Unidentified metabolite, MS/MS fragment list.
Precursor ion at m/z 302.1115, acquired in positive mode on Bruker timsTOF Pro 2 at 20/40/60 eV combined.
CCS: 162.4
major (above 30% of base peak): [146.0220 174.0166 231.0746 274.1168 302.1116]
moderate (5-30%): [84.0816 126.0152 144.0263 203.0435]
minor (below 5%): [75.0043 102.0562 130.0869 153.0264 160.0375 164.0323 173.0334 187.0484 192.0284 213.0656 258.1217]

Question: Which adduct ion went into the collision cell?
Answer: [M+H]+
Question: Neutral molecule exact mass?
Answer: 301.1038
Question: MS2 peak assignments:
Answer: 274.1168 C12H15F3N3O+, 231.0746 C10H10F3N2O+, 146.0220 C6H3F3N+
Question: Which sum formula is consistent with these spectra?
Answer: C13H14F3N3O2
Question: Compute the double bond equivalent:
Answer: 7
Question: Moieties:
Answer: amide, lactam, pyridine, trifluoromethyl
Question: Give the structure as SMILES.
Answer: CC1C(=O)NCCCN1C(=O)c1cccc(C(F)(F)F)n1
